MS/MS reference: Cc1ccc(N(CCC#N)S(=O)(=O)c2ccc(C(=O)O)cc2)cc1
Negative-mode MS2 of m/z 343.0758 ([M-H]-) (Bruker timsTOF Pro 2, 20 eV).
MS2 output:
139.9940 100 C6H4O2S-
141.0014 65 C6H5O2S-
235.1247 17
246.0596 10 C13H12NO2S-
299.0863 99 C16H15N2O2S-
343.0774 47 C17H15N2O4S-
